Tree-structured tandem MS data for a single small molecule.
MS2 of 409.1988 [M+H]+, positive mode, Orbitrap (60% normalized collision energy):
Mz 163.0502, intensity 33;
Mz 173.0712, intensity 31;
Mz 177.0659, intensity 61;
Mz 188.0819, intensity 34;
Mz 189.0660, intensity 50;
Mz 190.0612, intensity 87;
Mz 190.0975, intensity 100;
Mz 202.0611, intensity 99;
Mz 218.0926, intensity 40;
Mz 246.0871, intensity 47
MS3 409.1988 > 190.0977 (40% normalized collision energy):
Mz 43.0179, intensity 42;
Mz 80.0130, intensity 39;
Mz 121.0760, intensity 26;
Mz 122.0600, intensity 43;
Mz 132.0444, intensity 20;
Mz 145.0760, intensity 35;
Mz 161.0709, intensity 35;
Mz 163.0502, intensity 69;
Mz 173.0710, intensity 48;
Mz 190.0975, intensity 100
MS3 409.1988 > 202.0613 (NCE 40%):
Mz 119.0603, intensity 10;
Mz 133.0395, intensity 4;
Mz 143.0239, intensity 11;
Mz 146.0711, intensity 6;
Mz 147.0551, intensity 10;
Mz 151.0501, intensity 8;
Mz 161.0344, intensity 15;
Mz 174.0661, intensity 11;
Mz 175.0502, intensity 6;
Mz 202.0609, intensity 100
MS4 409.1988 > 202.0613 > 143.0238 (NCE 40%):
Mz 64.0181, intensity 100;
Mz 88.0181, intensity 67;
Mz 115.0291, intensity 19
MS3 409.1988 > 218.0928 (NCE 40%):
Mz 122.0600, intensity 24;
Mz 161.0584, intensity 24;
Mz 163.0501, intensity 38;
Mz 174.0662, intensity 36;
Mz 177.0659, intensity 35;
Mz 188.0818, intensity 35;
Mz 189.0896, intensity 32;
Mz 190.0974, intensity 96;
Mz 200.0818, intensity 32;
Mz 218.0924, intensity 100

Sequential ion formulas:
C21H25N6O3+ -(C11H13N3O2)-> C10H12N3O+
C21H25N6O3+ -(C11H17N3O)-> C10H8N3O2+ -(C2H5NO)-> C8H3N2O+
C21H25N6O3+ -(C10H13N3O)-> C11H12N3O2+
Deduce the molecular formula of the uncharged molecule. C21H24N6O3. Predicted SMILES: Cc1oc2ncnc(N3CCOCC3)c2c1C(=O)N1CCN(c2ccccn2)CC1. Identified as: 4-{6-METHYL-5-[4-(PYRIDIN-2-YL)PIPERAZINE-1-CARBONYL]FURO[2,3-D]PYRIMIDIN-4-YL}MORPHOLINE.
